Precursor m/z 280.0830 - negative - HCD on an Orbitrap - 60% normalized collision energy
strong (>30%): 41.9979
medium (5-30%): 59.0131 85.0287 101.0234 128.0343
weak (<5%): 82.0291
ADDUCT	[M-H]-
FORMULA	C13H15NO6
NAME	N-[(Benzyloxy)carbonyl]glutamic acid
SMILES	O=C(O)CCC(NC(=O)OCc1ccccc1)C(=O)O
